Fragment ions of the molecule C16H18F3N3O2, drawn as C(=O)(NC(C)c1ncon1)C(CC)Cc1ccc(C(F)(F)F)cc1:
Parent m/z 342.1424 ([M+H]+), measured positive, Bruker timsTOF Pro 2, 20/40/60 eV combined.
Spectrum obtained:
159.0424 999 C8H6F3+
201.0894 278 C11H12F3+
109.0453 124 C7H6F+
114.0667 92 C4H8N3O+
173.0582 23 C9H8F3+
